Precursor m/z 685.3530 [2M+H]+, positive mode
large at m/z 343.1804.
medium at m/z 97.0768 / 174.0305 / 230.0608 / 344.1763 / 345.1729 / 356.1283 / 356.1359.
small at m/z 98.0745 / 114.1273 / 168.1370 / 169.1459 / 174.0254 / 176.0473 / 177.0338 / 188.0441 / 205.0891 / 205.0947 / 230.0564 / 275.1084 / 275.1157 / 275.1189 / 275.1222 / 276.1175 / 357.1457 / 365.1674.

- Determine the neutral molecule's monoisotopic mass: 342.1726
- Suggest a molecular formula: C15H26N4O3S
- Equivalents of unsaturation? 5
- SMILES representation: CCN(C(=O)CCNS(=O)(=O)c1cn(C)c(C)n1)C1CCCC1
- Instrument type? Bruker timsTOF Pro 2
- Collision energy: 40 eV
- CCS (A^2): 253.2
